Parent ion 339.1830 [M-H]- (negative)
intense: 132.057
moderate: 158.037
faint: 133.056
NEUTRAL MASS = 340.1899
FORMULA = C19H24N4O2
PRECURSOR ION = C19H23N4O2-
FRAGMENTS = 158.037 C8H4N3O-, 132.057 C7H6N3-
GROUPS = amide; benzene ring; imidazole
SMILES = Cc1noc(C)c1CCC(=O)Nc1nc2ccccc2n1C(C)(C)C
INSTRUMENT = Bruker timsTOF Pro 2
COLLISION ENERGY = 60 eV
CCS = 185.4
